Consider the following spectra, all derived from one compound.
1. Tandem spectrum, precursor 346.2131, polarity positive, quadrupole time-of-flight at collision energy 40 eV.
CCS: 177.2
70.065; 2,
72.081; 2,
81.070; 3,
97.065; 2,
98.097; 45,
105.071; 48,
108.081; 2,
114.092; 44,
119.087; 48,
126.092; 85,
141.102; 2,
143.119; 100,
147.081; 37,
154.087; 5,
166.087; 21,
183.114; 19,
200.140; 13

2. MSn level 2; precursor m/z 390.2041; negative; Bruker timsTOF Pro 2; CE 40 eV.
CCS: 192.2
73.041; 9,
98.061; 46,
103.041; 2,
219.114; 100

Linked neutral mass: 345.2058 from 346.2131 as [M+H]+; 345.2059 from 390.2041 as [M+HCOO]-
1. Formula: C19H27N3O3
2. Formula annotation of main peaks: from the [M+HCOO]- precursor, 219.114 C12H15N2O2-, 98.061 C5H8NO-, 73.041 C2H5N2O-
3. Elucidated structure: Cc1ccc(CCC(=O)NCC(=O)N2CC(C(N)=O)CCC2C)cc1
